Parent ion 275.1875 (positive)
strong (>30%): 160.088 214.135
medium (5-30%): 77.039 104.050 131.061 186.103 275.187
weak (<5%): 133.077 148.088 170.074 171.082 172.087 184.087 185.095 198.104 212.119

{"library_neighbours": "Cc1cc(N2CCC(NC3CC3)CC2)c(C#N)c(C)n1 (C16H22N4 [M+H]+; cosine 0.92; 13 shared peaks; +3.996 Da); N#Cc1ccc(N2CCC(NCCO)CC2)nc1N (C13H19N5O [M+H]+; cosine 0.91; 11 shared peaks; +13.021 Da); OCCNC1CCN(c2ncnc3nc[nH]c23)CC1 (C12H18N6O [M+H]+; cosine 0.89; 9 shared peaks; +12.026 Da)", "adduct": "[M+H]+", "candidate_formulas": "C12H23FN4O2 (-1.0 ppm), C15H22N4O (+3.1 ppm), C15H30S2 (+4.9 ppm); 9 CHNOPSFCl formulas within 10 ppm", "formula": "C15H22N4O", "precursor_ion": "C15H23N4O+", "name": "4-{4-[(2-hydroxyethyl)amino]piperidin-1-yl}-2,6-dimethylpyridine-3-carbonitrile", "smiles": "OCCNC1CCN(c2cc(C)nc(C)c2C#N)CC1", "instrument": "Bruker timsTOF Pro 2", "collision_energy": "20/40/60 eV combined", "ccs": "167.5"}
